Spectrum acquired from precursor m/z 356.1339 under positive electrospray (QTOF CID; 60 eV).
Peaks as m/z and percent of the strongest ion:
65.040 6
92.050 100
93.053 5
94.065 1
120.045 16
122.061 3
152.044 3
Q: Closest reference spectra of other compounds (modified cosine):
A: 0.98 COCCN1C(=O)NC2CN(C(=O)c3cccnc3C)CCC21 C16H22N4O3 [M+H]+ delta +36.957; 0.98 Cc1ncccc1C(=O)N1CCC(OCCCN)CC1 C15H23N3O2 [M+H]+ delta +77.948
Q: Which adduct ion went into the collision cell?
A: [M+H]+
Q: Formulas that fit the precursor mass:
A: C15H16F3N5O2 (+2.9 ppm), C18H13N9 (-7.8 ppm), C21H14FN5 (+9.3 ppm), C13H25NO8S (-9.8 ppm); 75 CHNOPSFCl formulas within 10 ppm
Q: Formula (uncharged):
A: C15H16F3N5O2
Q: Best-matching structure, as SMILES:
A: C1OCCN(C(=O)c2cccnc2C)C1c1ncn(CC(F)(F)F)n1
Q: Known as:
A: 4-(2-methylpyridine-3-carbonyl)-3-[1-(2,2,2-trifluoroethyl)-1H-1,2,4-triazol-3-yl]morpholine
